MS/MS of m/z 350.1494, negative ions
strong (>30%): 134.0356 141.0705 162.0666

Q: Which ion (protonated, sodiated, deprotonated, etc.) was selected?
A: [M+HCOO]-
Q: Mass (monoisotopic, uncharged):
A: 305.1528
Q: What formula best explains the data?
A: C19H19N3O
Q: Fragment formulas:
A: 162.0666 C8H8N3O-; 141.0705 C11H9-; 134.0356 C6H4N3O-
Q: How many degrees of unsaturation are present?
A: 12
Q: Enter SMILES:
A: O=C(Cc1ccc2ccccc2c1)Nc1cc(C2CCC2)[nH]n1
Q: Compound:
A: CDK5 inhibitor 20-223
Q: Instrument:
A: Orbitrap ID-X
Q: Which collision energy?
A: NCE 60%
